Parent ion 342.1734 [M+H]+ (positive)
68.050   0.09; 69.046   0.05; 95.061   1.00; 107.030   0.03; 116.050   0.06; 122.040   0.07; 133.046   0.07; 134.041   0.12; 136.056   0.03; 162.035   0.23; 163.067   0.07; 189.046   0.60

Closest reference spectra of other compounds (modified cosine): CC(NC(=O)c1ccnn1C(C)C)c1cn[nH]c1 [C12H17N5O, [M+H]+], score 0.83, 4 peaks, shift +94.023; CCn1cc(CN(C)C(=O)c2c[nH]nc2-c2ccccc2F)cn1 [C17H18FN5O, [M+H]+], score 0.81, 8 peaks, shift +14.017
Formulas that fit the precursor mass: C10H27N7O2S2 (-1.9 ppm), C18H20FN5O (+2.7 ppm), C10H24FN7O3S (+4.7 ppm); 37 CHNOPSFCl formulas within 10 ppm
Assigned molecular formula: C18H20FN5O
Can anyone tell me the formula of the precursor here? C18H21FN5O+
MS2 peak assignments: 189.046 C10H6FN2O+; 163.067 C9H8FN2+; 95.061 C5H7N2+; 69.046 C3H5N2+
Key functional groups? amide, benzene ring, pyrazole, aryl fluoride
SMILES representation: CC(NC(=O)c1c[nH]nc1-c1ccccc1F)c1cnn(C(C)C)c1
Instrument: Bruker timsTOF Pro 2
CE: 60 eV
Collision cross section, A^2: 182.3
